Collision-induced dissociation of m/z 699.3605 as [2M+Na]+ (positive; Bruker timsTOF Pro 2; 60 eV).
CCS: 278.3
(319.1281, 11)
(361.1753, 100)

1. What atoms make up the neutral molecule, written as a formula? C18H22N6O
2. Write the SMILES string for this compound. CC(C)n1ncnc1CNC(=O)c1ccn(CCc2ccccc2)n1
